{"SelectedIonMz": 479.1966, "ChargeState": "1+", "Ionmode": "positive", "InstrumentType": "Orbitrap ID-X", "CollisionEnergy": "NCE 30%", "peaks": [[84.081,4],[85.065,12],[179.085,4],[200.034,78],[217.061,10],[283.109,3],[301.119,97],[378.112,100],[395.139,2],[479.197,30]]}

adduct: [M+H]+
neutral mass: 478.1893
precursor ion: C30H27N2O4+
fragments: 378.112 C25H16NO3+, 301.119 C16H17N2O4+, 217.061 C11H9N2O3+, 200.034 C11H6NO3+, 85.065 C5H9O+
formula: C30H26N2O4
smiles: O=C(NCC1CCCO1)c1cccc(N2C(=O)C3C4c5ccccc5C(c5ccccc54)C3C2=O)c1
